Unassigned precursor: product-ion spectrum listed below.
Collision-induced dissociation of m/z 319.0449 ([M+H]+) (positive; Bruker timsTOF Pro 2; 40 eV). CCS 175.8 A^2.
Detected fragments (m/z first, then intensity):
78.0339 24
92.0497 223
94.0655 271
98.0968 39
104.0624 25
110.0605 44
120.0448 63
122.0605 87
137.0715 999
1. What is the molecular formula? C15H15BrN2O
2. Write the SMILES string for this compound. Cc1ccc(C(=O)NC(C)c2cccc(Br)c2)cn1
3. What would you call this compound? N-[1-(3-bromophenyl)ethyl]-6-methylpyridine-3-carboxamide
